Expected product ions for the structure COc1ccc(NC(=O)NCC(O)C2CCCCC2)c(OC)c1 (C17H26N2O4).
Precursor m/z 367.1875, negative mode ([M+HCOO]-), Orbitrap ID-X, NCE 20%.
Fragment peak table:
321.1809,8 C17H25N2O4-
168.1020,52
44.9976,100
